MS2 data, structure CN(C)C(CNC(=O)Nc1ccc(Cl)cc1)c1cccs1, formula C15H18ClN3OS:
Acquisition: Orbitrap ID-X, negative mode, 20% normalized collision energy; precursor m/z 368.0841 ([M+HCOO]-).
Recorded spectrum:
{41.998, 28%} <CNO->, {44.998, 33%}, {126.011, 60%}, {169.017, 38%}, {322.078, 100%} <C15H17ClN3OS->
